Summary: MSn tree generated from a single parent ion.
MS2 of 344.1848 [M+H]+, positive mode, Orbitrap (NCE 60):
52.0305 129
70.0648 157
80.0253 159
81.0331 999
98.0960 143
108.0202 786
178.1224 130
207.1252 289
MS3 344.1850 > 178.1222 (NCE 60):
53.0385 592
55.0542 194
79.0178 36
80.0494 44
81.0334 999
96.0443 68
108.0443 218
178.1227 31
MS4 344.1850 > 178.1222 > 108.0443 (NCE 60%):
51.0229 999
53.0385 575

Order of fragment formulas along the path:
C20H26NO4+ -(C9H10O3)-> C11H16NO+ -(C5H10)-> C6H6NO+
Q: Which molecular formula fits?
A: C20H25NO4
Q: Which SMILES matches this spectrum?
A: CCOc1ccc(OCc2ccc(C(=O)N3CCC(C)CC3)o2)cc1
